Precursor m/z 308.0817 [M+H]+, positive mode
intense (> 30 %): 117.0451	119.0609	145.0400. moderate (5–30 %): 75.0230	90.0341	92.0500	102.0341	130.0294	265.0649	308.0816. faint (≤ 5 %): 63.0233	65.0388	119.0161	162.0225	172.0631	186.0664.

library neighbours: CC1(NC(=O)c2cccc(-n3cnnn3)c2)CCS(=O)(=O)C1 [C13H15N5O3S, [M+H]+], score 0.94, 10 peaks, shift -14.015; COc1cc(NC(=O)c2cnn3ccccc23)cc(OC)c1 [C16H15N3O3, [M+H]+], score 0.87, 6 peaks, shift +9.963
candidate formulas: C20H9N3O (-0.5 ppm), C12H13N5O3S (+1.7 ppm), C12H13F4N3S (-7.2 ppm), C13H14N3O4P (+7.3 ppm); 59 CHNOPSFCl formulas within 10 ppm
formula: C12H13N5O3S
fragments: 130.0294 C8H4NO+, 119.0161 C4H7O2S+, 102.0341 C7H4N+, 92.0500 C6H6N+, 90.0341 C6H4N+, 75.0230 C6H3+
smiles: c1cc(C(=O)NC2CCS(=O)(=O)C2)cc(-n2cnnn2)c1
name: N-(1,1-dioxo-1lambda6-thiolan-3-yl)-3-(1H-1,2,3,4-tetrazol-1-yl)benzamide
instrument: Bruker timsTOF Pro 2
collision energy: stepped 20/40/60 eV
ccs: 172.8
